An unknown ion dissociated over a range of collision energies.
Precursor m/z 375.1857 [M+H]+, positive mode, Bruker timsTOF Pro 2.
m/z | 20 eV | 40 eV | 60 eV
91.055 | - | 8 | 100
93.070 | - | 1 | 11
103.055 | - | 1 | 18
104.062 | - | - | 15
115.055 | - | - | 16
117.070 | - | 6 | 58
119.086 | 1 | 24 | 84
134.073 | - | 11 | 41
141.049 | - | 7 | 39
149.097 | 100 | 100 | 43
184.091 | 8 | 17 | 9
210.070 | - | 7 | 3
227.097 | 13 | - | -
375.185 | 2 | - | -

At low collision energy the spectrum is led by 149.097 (C10H13O+); at high energy, 91.055 (C7H7+) takes over.
FRAGMENTS	227.097 C9H15N4OS+; 184.091 C8H14N3S+; 149.097 C10H13O+; 141.049 C6H9N2S+; 134.073 C7H8N3+; 119.086 C9H11+; 117.070 C9H9+; 115.055 C9H7+
FORMULA	C19H26N4O2S
SMILES	COc1ccc(C)cc1C(C)NC(=O)N1CCN(c2nc(C)cs2)CC1
